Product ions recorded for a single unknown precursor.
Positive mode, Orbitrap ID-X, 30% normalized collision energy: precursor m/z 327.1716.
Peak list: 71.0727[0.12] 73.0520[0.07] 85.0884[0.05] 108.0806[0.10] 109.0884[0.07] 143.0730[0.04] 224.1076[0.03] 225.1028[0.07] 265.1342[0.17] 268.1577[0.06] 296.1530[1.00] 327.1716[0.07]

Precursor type [M+H]+; M(neutral) = 327.1716 - 1.0073 = 326.1643 Da.
20 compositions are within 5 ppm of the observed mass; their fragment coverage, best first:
C10H24FN6O3P +3.6 ppm, 100%
C19H22N2O3 +3.9 ppm, 100%
C16H23FN2O4 +0.4 ppm, 94%
C12H28ClN4O2P +1.5 ppm, 94%
C11H24ClFN6O2 +3.0 ppm, 92%
Candidate C19H22N2O3 preferred (+3.9 ppm, RDBE 10); candidates such as C10H24FN6O3P achieve the same coverage only with more heteroatom kinds.
Assign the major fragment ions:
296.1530 C18H20N2O2+, loss of CH3O
265.1342 C17H17N2O+, loss of C2H6O2
108.0806 C7H10N+, loss of C12H13NO3
73.0520 C3H7NO+, loss of C16H16NO2
71.0727 C4H9N+, loss of C15H14NO3
Q: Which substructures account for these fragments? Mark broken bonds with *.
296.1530 *N1C(=O)C2(CC3N=C(CC)C4CC2OCC34)c2ccccc21
The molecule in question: Humantenmine (C19H22N2O3), SMILES CCC1=NC2CC3(C(=O)N(OC)c4ccccc43)C3CC1C2CO3.
What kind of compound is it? Organoheterocyclic compounds > Indoles and derivatives
